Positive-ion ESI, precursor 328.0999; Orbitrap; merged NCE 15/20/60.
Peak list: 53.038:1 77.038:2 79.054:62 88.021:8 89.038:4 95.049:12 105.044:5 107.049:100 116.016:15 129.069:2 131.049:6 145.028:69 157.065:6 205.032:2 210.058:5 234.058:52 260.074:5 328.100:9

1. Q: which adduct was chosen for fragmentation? [M+H]+
2. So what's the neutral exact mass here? 327.0929
3. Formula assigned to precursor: C18H18NO3S+
4. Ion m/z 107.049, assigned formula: C7H7O+
5. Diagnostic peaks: 77.038 = phenyl
6. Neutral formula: C18H17NO3S
7. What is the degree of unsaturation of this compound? 11
8. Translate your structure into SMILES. O=C(c1cc2ccccc2o1)N1CCSC(c2ccco2)CC1
